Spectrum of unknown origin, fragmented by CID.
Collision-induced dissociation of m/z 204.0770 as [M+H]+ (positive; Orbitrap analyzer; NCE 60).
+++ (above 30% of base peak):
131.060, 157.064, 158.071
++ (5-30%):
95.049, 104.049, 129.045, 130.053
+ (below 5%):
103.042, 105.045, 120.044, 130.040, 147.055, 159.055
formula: C10H9N3O2
smiles: O=C(O)CNc1ncnc2ccccc12
